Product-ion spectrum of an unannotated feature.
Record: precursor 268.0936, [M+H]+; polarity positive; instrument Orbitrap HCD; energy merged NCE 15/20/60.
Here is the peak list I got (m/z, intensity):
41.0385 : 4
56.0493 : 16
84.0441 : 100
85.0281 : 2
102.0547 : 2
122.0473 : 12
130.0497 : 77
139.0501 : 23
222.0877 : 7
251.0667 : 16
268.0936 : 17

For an [M+H]+ ion, the uncharged species has mass 268.0936 - 1.0073 = 267.0863 Da.
Searched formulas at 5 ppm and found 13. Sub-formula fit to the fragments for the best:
C8H14FN3O6 -1.3 ppm, 87%
C11H13N3O5 +3.0 ppm, 100%
C9H18NO6P -3.2 ppm, 87%
C9H15F2N3O2S +3.8 ppm, 100%
C10H18ClNO5 -3.8 ppm, 84%
Tie-break: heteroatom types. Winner C11H13N3O5 (+3.0 ppm, RDBE 7); runner-up C9H15F2N3O2S needs more element kinds.
Fragments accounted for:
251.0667 C11H11N2O5+, loss of ammonia (H3N)
139.0501 C6H7N2O2+, loss of pyroglutamic acid (C5H7NO3)
130.0497 C5H8NO3+, loss of C6H6N2O2
84.0441 C4H6NO+, loss of C7H8N2O4
56.0493 C3H6N+, loss of C8H8N2O5
Here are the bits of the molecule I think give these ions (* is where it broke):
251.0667 *C(CCC(=O)Nc1ccc([N+](=O)[O-])cc1)C(=O)O
139.0501 *Nc1ccc([N+](=O)[O-])cc1
130.0497 *C(=O)CCC(N)C(=O)O
56.0493 *CCC(*)N
These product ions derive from NC(CCC(=O)Nc1ccc([N+](=O)[O-])cc1)C(=O)O, molecular formula C11H13N3O5.
Chemical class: Amino acids, peptides, and analogues
